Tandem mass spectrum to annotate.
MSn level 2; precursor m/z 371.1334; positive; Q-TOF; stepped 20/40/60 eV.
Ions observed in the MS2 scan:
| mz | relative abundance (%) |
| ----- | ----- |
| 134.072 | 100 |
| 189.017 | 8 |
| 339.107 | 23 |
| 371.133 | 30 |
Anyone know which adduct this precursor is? [M+H]+. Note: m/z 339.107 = C15H14F3N4O2+. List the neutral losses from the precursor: CH4O (methanol) to 339.107. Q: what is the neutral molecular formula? C16H17F3N4O3. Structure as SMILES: COCc1nc2n(n1)CC(NC(=O)c1cc(OC(F)F)ccc1F)CC2.
